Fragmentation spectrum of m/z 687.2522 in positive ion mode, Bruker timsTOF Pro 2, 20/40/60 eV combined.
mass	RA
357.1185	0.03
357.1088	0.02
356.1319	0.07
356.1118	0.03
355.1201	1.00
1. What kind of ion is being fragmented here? [2M+Na]+
2. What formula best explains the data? C16H20N4O2S
3. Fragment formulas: 355.1201 C16H20N4NaO2S+
